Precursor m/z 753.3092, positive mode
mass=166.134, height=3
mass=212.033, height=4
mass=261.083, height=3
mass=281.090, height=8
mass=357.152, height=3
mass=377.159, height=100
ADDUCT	[2M+H]+
NEUTRAL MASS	376.1511
FORMULA	C19H19F3N4O
FRAGMENTS	377.159 C19H20F3N4O+, 357.152 C19H19F2N4O+, 166.134 C9H16N3+
RDBE	11
SMILES	Cc1nn(C)cc1C1CCCN1C(=O)c1cc2ccc(C(F)(F)F)cc2[nH]1
INSTRUMENT	Bruker timsTOF Pro 2
COLLISION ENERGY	stepped 20/40/60 eV
CCS	249.9
